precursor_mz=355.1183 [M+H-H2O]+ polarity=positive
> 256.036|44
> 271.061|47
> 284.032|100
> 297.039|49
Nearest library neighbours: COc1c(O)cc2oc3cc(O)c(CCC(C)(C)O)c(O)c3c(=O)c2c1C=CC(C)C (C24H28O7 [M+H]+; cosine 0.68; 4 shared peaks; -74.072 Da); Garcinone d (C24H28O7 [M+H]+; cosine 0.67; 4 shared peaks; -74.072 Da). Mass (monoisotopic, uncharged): 372.1209. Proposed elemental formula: C20H20O7. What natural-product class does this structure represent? Shikimates and Phenylpropanoids / Flavonoids / Flavones. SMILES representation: COc1cc(OC)c2c(=O)cc(-c3cc(OC)c(OC)c(OC)c3)oc2c1. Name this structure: 5,7,3',4',5'-Pentamethoxyflavone. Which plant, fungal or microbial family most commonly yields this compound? Rutaceae. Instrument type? Orbitrap ID-X. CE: 60% (normalized).
